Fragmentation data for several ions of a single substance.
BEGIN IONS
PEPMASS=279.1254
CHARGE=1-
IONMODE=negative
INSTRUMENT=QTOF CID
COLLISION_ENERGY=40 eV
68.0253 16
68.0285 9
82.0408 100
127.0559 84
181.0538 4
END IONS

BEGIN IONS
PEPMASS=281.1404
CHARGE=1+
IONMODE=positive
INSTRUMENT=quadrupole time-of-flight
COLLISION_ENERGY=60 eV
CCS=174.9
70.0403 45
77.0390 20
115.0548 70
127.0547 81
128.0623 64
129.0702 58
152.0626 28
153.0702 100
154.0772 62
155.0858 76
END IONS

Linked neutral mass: 280.1327 from 279.1254 as [M-H]-, 280.1331 from 281.1404 as [M+H]+
formula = C16H16N4O
fragments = from the [M+H]+ precursor, 155.0858 C12H11+, 154.0772 C12H10+, 153.0702 C12H9+, 128.0623 C10H8+, 127.0547 C10H7+
smiles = n1cncn1CC(=O)NC(C)c1ccc2ccccc2c1
